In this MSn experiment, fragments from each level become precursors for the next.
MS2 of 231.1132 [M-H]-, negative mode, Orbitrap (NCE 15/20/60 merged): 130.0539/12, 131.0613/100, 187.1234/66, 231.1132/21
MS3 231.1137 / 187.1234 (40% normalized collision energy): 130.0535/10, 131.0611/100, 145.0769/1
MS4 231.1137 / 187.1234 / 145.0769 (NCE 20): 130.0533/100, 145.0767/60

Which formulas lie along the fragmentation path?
C13H15N2O2-, minus CO2 gives C12H15N2-, minus C3H6 gives C9H9N2-
Formula	C13H16N2O2
Smiles	Cc1nc2ccccc2n1C(C(=O)O)C(C)C
Name	3-methyl-2-(2-methyl-1H-1,3-benzodiazol-1-yl)butanoic acid
